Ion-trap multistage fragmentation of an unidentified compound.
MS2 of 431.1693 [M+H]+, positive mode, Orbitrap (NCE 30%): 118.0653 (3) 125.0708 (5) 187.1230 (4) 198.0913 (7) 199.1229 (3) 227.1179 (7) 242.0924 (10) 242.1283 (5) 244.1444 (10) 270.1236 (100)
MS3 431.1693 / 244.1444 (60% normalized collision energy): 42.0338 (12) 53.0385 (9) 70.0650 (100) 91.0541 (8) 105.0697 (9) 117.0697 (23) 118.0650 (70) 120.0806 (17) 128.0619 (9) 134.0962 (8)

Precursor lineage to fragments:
C22H22F3N4O2+, minus C8H4F3NO gives C14H18N3O+
1. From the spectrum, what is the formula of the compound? C22H21F3N4O2
2. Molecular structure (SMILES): c1c(C)cccc1C1=NC2(CCN(C(=O)Nc3ccccc3C(F)(F)F)CC2)NC1=O
